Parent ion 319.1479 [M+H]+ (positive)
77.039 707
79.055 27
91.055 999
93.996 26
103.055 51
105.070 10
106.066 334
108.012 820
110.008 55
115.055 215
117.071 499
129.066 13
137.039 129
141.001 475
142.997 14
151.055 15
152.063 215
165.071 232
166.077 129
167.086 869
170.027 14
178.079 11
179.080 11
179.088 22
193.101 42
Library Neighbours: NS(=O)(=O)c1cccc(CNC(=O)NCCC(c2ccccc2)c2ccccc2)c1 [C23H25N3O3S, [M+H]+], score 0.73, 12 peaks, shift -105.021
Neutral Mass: 318.1402
Candidate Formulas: C17H22N2O2S (+1.3 ppm), C14H26ClF3S (+3.3 ppm), C10H25ClFN4O2P (+5.8 ppm), C17H19FN2O3 (+8.3 ppm); 44 CHNOPSFCl formulas within 10 ppm
Formula: C17H22N2O2S
Fragments: 167.086 C13H11+, 117.071 C9H9+, 108.012 C2H6NO2S+, 91.055 C7H7+, 77.039 C6H5+
Smiles: CN(C)S(=O)(=O)NCCC(c1ccccc1)c1ccccc1
Instrument: Bruker timsTOF Pro 2
Collision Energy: 40 eV
Ccs: 170.3
